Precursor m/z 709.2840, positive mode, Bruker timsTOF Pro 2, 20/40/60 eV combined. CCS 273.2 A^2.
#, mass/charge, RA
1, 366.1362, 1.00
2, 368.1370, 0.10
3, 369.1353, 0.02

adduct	[2M+Na]+
formula	C17H21N5OS
fragments	366.1362 C17H21N5NaOS+
